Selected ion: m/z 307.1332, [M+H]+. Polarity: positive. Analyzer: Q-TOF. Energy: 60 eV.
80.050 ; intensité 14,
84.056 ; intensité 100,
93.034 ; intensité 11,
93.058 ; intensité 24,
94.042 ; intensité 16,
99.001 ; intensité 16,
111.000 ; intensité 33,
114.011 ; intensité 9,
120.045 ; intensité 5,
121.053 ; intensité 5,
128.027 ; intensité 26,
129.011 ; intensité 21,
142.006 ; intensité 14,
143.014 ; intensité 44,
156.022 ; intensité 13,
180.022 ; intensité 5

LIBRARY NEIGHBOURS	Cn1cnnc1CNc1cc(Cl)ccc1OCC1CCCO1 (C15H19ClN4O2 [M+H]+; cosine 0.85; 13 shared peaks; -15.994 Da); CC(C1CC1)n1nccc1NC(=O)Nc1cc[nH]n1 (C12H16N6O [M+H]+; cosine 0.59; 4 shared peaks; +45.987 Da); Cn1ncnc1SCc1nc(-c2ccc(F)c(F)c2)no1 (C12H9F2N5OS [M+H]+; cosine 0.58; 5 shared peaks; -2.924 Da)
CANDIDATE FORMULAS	C13H24ClN2O2P (-1.5 ppm), C15H19ClN4O (+3.9 ppm), C11H23N4O2PS (-6.6 ppm), C16H14N6O (+9.8 ppm); 42 CHNOPSFCl formulas within 10 ppm
FORMULA	C15H19ClN4O
FRAGMENTS	128.027 C6H7ClN+; 111.000 C6H4Cl+; 84.056 C3H6N3+
SMILES	Cn1ncnc1CNc1cc(Cl)ccc1OCC1CCC1
